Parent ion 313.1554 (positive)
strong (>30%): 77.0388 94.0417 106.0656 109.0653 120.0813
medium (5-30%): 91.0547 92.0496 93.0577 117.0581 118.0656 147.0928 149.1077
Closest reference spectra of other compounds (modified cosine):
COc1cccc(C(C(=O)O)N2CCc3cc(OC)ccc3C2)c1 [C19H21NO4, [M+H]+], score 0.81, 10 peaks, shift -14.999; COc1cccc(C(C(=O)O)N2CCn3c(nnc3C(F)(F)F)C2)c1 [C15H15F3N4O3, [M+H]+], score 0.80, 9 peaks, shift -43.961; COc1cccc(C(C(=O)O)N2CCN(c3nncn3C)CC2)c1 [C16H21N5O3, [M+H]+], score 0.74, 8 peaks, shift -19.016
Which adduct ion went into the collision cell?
[M+H]+
Neutral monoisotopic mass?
312.1474
Anyone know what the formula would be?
C18H20N2O3
Identify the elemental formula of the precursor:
C18H21N2O3+
What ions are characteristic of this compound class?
91.0547 = benzyl/tropylium; 77.0388 = phenyl
Suggested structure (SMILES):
COc1cccc(C(C(=O)O)N2CCC(c3cccnc3)C2)c1
Instrument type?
Bruker timsTOF Pro 2
Collision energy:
60 eV
CCS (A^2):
177.1
